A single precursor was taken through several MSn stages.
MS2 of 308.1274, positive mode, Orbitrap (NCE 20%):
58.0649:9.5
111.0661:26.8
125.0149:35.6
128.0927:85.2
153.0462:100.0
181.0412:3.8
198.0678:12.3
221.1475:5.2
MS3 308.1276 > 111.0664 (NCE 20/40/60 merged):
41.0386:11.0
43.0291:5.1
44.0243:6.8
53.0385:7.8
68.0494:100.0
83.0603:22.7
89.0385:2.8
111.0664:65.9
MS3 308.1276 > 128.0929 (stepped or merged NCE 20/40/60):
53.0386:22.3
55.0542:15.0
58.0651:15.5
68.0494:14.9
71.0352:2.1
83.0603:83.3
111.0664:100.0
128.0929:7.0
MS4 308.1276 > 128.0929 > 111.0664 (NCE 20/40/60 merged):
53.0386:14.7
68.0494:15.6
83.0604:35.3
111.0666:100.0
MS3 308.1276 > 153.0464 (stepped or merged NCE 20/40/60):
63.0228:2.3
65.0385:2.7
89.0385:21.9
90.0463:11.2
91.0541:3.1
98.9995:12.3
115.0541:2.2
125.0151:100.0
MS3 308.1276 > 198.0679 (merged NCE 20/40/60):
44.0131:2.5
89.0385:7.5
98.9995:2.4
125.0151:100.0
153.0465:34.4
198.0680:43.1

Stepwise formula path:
C14H19ClN5O+ -(C10H12ClNO)-> C4H7N4+
C14H19ClN5O+ -(C10H9ClO)-> C4H10N5+ -(H3N)-> C4H7N4+
C14H19ClN5O+ -(C5H9N5O)-> C9H10Cl+
C14H19ClN5O+ -(C4H6N4)-> C10H13ClNO+
1. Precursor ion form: [M+H]+
2. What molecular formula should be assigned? C14H18ClN5O
3. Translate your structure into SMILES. CC(Cc1ccccc1Cl)C(=O)NC(C)(C)c1nn[nH]n1
